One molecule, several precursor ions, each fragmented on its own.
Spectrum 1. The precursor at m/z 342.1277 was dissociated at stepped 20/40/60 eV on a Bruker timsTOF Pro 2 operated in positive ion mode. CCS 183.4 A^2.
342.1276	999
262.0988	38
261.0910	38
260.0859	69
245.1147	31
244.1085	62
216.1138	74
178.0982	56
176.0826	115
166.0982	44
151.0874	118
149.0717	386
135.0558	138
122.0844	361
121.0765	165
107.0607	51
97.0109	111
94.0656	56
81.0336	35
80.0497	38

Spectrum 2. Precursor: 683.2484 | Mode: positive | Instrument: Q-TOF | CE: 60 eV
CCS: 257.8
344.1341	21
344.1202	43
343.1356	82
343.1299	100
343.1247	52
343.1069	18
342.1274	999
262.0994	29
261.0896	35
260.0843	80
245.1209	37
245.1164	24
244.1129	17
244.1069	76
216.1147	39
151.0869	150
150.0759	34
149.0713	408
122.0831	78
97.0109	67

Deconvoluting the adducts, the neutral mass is 341.1204 from 342.1277 as [M+H]+, 341.1206 from 683.2484 as [2M+H]+.
Write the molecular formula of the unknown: C18H19N3O2S. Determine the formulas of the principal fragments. from the [2M+H]+ precursor, 342.1274 C18H20N3O2S+; 216.1147 C12H14N3O+; 151.0869 C8H11N2O+; 149.0713 C8H9N2O+; 97.0109 C5H5S+. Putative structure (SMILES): s1cccc1CN(Cc1ccco1)C(=O)c1ccc(N(C)C)nc1.
